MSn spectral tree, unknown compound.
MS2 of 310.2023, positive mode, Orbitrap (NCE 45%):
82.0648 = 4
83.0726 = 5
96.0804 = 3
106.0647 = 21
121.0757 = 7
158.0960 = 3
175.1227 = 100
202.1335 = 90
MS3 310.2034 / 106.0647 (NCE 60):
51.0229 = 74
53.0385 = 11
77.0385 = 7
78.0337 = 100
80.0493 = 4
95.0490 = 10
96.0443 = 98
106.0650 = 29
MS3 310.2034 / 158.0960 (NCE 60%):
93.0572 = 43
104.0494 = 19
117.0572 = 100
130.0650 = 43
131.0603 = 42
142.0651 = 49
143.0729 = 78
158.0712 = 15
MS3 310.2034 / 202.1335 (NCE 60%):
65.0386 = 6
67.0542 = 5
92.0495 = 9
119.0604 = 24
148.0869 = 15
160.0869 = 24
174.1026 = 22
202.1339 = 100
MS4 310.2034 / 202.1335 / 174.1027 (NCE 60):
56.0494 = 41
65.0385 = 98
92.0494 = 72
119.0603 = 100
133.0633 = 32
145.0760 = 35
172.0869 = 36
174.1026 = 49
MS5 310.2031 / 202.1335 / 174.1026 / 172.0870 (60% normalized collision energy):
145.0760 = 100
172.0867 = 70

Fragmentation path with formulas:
C18H24N5+, minus C11H16N4 gives C7H8N+
C18H24N5+, minus C7H12N4 gives C11H12N+
C18H24N5+, minus C6H8N2 gives C12H16N3+, minus C2H4 gives C10H12N3+, minus H2 gives C10H10N3+
1. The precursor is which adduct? [M+H]+
2. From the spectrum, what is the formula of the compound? C18H23N5
3. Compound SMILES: c1ccc(CN2CCCC(Nc3ncnc4c3CCC4)C2)nc1
4. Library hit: N-{5H,6H,7H-CYCLOPENTA[D]PYRIMIDIN-4-YL}-1-[(PYRIDIN-2-YL)METHYL]PIPERIDIN-3-AMINE
